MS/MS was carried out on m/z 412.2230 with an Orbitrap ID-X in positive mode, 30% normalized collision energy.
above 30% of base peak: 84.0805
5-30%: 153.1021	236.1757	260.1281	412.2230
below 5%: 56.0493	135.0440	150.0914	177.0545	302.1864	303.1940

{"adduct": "[M+H]+", "precursor_ion": "C23H30N3O4+", "fragments": "260.1281 C15H18NO3+; 236.1757 C13H22N3O+; 84.0805 C5H10N+", "formula": "C23H29N3O4", "rdbe": "11", "groups": "amide, benzene ring, pyrrolidine", "smiles": "CC(C)(C)c1ccc(OCC2CCN(C(=O)CC3COc4ccccc4O3)C2)nn1"}
